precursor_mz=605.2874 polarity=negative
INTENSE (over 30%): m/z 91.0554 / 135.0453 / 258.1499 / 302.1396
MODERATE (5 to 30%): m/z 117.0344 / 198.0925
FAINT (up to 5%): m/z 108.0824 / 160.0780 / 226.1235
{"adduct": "[2M-H]-", "formula": "C17H21NO4", "precursor_ion": "C34H41N2O8-", "fragments": "302.1396 C17H20NO4-, 135.0453 C8H7O2-, 91.0554 C7H7-", "smiles": "COC1CC(NC(=O)Cc2cccc(C(=O)O)c2)C12CCC2", "instrument": "Bruker timsTOF Pro 2", "collision_energy": "60 eV", "ccs": "242.2"}
